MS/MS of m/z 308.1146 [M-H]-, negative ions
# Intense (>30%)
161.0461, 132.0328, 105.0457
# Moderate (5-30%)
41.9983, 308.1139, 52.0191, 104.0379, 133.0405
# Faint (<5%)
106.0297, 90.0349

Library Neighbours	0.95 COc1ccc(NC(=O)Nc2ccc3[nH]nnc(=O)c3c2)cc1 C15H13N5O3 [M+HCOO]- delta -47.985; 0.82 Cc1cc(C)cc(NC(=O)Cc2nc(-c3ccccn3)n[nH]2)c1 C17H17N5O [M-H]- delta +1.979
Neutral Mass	309.1226
Candidate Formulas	C8H16F5N5O2 (-1.7 ppm), C16H15N5O2 (-2.3 ppm), C9H20F4N3O2P (-3.4 ppm); 15 CHNOPSFCl formulas within 5 ppm
Formula	C16H15N5O2
Precursor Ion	C16H14N5O2-
Diagnostic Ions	41.9983 = cyanate
Smiles	C(Cc1ccccc1)NC(=O)Nc1ccc2[nH]nnc(=O)c2c1
Instrument	Orbitrap ID-X, MSn scans merged into one pseudo-MS2
Collision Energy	stepped or merged NCE 20/30/40/60
